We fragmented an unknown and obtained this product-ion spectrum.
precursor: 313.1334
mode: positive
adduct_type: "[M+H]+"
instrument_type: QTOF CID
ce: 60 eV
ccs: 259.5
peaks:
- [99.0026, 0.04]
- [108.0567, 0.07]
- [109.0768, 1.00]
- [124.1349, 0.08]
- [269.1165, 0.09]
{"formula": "C13H20N4O3S", "smiles": "Cc1cnccc1NC(=O)NCC1CCN(S(C)(=O)=O)C1"}
